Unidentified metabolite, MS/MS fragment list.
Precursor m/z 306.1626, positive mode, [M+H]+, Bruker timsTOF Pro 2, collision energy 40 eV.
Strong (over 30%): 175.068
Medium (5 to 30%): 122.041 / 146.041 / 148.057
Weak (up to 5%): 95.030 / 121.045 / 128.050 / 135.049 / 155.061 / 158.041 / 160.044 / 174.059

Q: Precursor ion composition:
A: C16H21FN3O2+
Q: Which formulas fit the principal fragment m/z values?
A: 175.068 C10H8FN2+; 146.041 C9H5FN+
Q: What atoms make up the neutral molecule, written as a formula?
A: C16H20FN3O2
Q: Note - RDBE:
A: 8
Q: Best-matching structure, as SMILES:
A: OC1(CNCc2cnn(-c3ccc(F)cc3)c2)CCOCC1
Q: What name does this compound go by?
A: 4-[({[1-(4-fluorophenyl)-1H-pyrazol-4-yl]methyl}amino)methyl]oxan-4-ol
